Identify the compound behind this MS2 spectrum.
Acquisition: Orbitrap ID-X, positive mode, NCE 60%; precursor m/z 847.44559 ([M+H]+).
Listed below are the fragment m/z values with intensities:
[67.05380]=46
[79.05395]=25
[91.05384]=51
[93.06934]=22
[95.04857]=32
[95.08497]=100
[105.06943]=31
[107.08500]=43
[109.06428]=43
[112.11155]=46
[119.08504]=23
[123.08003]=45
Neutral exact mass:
846.4415
What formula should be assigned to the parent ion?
C46H63N4O11+
Peak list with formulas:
119.08504 C9H11+, 112.11155 C7H14N+, 107.08500 C8H11+, 95.08497 C7H11+, 93.06934 C7H9+, 79.05395 C6H7+, 67.05380 C5H7+
Peak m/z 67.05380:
C5H7+
Q: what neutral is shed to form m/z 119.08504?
C37H52N4O11
Composition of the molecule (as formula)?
C46H62N4O11
Sum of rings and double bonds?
18
Compound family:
Phenylpropanoids and polyketides > Macrolactams
Groups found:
ester; lactam; ketone; phenol; alcohol; methoxy; tertiary amine
Identity:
Rifabutin
Which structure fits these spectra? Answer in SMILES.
COC1C=COC2(C)Oc3c(C)c(O)c4c(c3C2=O)C2=NC3(CCN(CC(C)C)CC3)NC2=C(NC(=O)C(C)=CC=CC(C)C(O)C(C)C(O)C(C)C(OC(C)=O)C1C)C4=O
